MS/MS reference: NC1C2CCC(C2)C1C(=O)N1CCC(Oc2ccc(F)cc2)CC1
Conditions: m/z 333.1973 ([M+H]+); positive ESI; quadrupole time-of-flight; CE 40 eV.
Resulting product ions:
intense (> 30 %) at m/z 222.0934; 196.1140; 138.0918; 84.0817; 72.0454.
moderate (5–30 %) at m/z 316.1718; 250.1247; 194.0618; 151.0560; 110.0606; 93.0704.
